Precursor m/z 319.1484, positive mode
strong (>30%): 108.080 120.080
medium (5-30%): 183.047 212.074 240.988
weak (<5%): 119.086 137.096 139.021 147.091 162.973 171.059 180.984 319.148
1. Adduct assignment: [M+H-H2O]+
2. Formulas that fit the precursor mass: C17H21F5O (+1.3 ppm), C12H19F3N6O2 (-1.4 ppm), C17H24N2O3S (+2.8 ppm), C20H20F4 (+4.7 ppm); 23 CHNOPSFCl formulas within 5 ppm
3. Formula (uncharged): C17H24N2O3S
4. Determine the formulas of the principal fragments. 183.047 C9H11O2S+, 120.080 C8H10N+, 108.080 C7H10N+
5. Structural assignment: Cc1cc(C)c(S(=O)(=O)NCCC(O)c2cccn2C)cc1C
6. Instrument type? Orbitrap ID-X
7. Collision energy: 15% (normalized)
